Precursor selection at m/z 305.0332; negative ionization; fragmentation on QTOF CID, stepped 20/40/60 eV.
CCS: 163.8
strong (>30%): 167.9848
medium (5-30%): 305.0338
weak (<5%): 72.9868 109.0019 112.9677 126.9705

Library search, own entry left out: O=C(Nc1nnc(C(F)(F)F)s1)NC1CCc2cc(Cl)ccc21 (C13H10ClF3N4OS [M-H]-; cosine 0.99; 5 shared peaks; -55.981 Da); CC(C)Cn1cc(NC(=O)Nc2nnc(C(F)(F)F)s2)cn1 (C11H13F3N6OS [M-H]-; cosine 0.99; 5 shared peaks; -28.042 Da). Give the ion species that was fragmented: [M-H]-. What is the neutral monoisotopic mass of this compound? 306.0398. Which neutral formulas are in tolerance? C10H9F3N4O2S (+2.1 ppm), C7H17Cl2N4O3P (-3.5 ppm), C10H21Cl2O2PS (+9.1 ppm); 78 CHNOPSFCl formulas within 10 ppm. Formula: C10H9F3N4O2S. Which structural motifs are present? urea; furan; trifluoromethyl. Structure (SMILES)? CC(NC(=O)Nc1nnc(C(F)(F)F)s1)c1ccco1.
